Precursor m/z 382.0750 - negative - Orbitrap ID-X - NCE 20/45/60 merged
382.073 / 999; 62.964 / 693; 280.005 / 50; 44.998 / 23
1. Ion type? [M-H]-
2. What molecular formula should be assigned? C15H24Cl2NO4P
3. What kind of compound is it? Benzenoids > Benzene and substituted derivatives > Halobenzenes
4. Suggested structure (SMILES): CCOC(OCC)P(=O)(O)CCCNCc1ccc(Cl)c(Cl)c1
